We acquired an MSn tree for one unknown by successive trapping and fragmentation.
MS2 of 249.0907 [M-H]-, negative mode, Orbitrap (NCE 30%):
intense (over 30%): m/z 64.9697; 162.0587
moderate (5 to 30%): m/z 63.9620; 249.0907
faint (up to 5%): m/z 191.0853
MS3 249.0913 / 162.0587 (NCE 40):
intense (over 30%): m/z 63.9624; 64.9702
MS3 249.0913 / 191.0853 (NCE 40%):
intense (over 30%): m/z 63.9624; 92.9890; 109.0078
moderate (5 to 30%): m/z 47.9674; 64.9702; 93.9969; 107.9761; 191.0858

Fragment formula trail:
C9H17N2O4S-, minus C3H5NO2 gives C6H12NO2S-
C9H17N2O4S-, minus C2H2O2 gives C7H15N2O2S-
Empirical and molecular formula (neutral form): C9H18N2O4S
Tentative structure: CC1CCCCN1S(=O)(=O)N(C)CC(=O)O
